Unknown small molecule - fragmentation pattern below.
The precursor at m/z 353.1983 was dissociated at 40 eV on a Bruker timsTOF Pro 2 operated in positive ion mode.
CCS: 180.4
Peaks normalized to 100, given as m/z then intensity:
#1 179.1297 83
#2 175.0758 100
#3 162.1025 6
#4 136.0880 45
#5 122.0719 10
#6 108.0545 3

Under [M+H]+, neutral M equals 353.1983 - 1.0073 = 352.1910 Da.
formula_candidates=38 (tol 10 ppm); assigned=C20H24N4O2; error=+3.1 ppm; rdbe=11
Taking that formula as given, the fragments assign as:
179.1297 C9H15N4+, loss of C11H10O2
175.0758 C11H11O2+, loss of C9H14N4
162.1025 C9H12N3+, loss of C11H13NO2
136.0880 C7H10N3+, loss of C13H15NO2
122.0719 C6H8N3+, loss of C14H17NO2
Fragments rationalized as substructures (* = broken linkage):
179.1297 *N1CCCN(c2cccnn2)CC1
175.0758 *C(=O)c1ccc2c(c1O)CCCC2
162.1025 *CCCN(CC*)c1cccnn1
It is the C20H24N4O2 compound drawn as n1cccc(N2CCCN(C(=O)c3ccc4c(c3O)CCCC4)CC2)n1.
